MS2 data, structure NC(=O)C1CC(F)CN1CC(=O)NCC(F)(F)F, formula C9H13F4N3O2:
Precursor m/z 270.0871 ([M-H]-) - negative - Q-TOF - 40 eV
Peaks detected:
68.9954:4 78.0158:7 80.0143:7 93.0157:5 94.0299:5 95.0250:7 100.0205:6 103.9954:8 107.0259:4 108.0459:11 109.0404:7 119.0612:6 120.0270:9 135.0375:6 145.0405:4 147.0569:7 149.0359:27 151.0521:100 167.0632:4 171.0583:42
